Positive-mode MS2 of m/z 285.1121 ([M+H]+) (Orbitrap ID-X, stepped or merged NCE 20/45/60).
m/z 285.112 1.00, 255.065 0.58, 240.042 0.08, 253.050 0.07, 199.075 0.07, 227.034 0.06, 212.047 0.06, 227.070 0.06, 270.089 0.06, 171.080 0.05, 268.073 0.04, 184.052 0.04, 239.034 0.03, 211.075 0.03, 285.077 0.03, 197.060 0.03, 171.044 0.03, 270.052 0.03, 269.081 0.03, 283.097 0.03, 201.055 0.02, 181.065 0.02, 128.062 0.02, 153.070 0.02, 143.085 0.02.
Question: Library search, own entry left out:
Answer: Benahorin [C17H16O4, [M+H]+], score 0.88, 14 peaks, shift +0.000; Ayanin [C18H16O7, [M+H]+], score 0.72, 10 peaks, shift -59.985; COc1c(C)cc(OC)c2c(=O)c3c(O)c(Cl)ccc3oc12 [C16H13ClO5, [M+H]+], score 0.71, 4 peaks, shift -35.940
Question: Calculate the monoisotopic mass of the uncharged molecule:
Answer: 284.1049
Question: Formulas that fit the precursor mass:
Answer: C17H16O4 (-0.1 ppm), C7H14F2N6O4 (+1.3 ppm), C12H25ClOS2 (+4.5 ppm); 19 CHNOPSFCl formulas within 5 ppm
Question: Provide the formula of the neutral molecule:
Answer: C17H16O4
Question: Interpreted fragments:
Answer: 270.089 C16H14O4+, 268.073 C16H12O4+, 255.065 C15H11O4+, 240.042 C14H8O4+, 227.070 C14H11O3+, 212.047 C13H8O3+, 211.075 C14H11O2+, 199.075 C13H11O2+
Question: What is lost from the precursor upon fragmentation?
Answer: CH3 (a methyl radical) to 270.089
Question: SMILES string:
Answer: C=CC(C)(C)c1c2occc2c(OC)c2ccc(=O)oc12
Question: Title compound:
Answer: Furopinnarin
Question: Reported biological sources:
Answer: Ruta pinnata
